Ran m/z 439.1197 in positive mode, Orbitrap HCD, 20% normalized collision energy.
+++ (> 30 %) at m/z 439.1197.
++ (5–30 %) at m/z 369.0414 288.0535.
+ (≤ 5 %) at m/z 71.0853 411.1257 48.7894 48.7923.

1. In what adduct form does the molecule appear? [M+H]+
2. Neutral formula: C19H23ClN4O4S
3. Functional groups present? lactam; sulfonamide; benzene ring; pyrazole; aryl chloride
4. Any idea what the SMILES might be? Cc1nn2c(c1-c1ccc(Cl)c(S(=O)(=O)NCCC(C)C)c1)NC(=O)CCC2=O
